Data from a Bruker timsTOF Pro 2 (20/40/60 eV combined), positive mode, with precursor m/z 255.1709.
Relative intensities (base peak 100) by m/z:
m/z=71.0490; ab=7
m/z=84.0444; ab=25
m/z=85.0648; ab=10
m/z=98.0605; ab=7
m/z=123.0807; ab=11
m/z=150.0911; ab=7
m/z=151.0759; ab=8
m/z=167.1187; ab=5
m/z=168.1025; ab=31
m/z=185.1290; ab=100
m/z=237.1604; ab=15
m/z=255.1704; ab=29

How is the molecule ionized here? [M+H]+
Which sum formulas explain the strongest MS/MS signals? 237.1604 C13H21N2O2+; 185.1290 C9H17N2O2+; 168.1025 C9H14NO2+; 123.0807 C8H11O+; 84.0444 C4H6NO+
The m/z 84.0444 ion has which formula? C4H6NO+
What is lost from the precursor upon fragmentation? H2O (water) to 237.1604
Formula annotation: C13H22N2O3
Proposed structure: CC(C)C(=O)NC1CCC(=O)NC1C1CCCO1
Title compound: 2-methyl-N-[(2S,3S)-6-oxo-2-(oxolan-2-yl)piperidin-3-yl]propanamide
